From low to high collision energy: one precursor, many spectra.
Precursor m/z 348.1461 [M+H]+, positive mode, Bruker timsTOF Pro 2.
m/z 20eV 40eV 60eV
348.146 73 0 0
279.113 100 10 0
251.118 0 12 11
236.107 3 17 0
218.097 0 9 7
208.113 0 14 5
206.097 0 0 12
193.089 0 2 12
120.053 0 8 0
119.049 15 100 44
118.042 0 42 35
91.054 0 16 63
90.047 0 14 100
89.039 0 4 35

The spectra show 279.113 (C17H15N2O2+) as the strongest signal at low energy, with 90.047 (C7H6+) taking its place at high energy.
- Fragment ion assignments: 279.113 C17H15N2O2+, 251.118 C16H15N2O+, 236.107 C16H14NO+, 208.113 C15H14N+, 206.097 C15H12N+, 193.089 C14H11N+, 119.049 C8H7O+, 91.054 C7H7+
- What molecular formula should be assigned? C19H17N5O2
- Title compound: N-(1-oxo-1,2,3,4-tetrahydroisoquinolin-7-yl)-4-[(1H-1,2,4-triazol-1-yl)methyl]benzamide
- Assigned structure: O=C(Nc1ccc2c(c1)C(=O)NCC2)c1ccc(Cn2cncn2)cc1
